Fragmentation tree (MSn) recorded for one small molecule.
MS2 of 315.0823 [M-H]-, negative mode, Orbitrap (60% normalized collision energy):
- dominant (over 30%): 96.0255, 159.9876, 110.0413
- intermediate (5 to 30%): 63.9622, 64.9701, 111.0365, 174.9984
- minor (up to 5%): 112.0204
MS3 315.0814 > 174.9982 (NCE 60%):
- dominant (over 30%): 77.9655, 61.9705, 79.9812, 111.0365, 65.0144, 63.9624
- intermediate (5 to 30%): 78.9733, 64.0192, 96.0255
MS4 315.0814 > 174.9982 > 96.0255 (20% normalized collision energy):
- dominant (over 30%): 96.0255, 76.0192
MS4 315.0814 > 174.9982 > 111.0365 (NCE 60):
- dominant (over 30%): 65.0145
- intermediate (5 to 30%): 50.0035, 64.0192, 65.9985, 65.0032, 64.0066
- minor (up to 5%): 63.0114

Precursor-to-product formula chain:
C13H16FN2O4S- -(C8H12O2)-> C5H4FN2O2S- -(HNO2S)-> C5H3FN-
formula: C13H17FN2O4S
smiles: CCC1(C(=O)O)CCN(S(=O)(=O)c2cncc(F)c2)CC1
